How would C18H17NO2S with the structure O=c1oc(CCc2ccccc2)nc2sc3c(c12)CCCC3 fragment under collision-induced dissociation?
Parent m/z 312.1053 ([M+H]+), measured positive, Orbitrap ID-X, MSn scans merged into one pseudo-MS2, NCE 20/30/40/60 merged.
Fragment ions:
mz:312.106, int:77; mz:294.095, int:20; mz:180.048, int:100; mz:163.021, int:4; mz:135.026, int:8; mz:125.042, int:9; mz:119.073, int:7; mz:118.065, int:11; mz:105.070, int:19; mz:97.010, int:6; mz:91.054, int:30; mz:59.990, int:7
